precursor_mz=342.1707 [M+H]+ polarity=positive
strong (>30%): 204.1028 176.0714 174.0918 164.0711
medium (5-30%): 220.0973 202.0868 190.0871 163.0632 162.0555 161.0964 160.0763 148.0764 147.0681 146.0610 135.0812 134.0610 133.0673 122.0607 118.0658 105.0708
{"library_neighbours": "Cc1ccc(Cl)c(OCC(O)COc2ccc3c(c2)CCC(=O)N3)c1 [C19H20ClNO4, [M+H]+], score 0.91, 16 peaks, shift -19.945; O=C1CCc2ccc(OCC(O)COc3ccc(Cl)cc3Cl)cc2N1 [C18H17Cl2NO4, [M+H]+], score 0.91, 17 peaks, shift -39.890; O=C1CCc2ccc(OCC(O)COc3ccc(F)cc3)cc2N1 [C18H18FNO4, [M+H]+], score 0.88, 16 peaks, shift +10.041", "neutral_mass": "341.1627", "formula": "C20H23NO4", "rdbe": "10", "groups": "lactam, alcohol, benzene ring", "smiles": "C1CC(=O)Nc2ccc(OCC(O)COc3ccc(CC)cc3)cc21", "instrument": "Bruker timsTOF Pro 2", "collision_energy": "40 eV", "ccs": "187.9"}
